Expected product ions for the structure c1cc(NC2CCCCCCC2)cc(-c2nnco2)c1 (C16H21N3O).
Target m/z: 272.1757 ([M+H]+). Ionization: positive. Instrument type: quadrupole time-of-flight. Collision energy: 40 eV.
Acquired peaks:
strong (>30%): 92.050 120.045 162.067
medium (5-30%): 69.070 117.044 118.053 119.060 145.039
weak (<5%): 107.061 111.117 133.052 135.056
